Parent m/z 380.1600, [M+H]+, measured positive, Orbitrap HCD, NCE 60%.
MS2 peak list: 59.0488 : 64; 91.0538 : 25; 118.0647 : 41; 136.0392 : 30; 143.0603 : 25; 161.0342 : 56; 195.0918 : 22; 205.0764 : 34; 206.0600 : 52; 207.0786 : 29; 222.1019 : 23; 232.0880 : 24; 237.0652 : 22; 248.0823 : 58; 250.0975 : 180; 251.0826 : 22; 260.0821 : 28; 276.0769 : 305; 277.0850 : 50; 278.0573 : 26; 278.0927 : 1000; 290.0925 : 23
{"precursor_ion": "C21H22N3O4+", "formula": "C21H21N3O4", "rdbe": "13", "class": "Benzodiazines", "smiles": "C#Cc1cccc(Nc2ncnc3cc(OCCOC)c(OCCO)cc23)c1"}
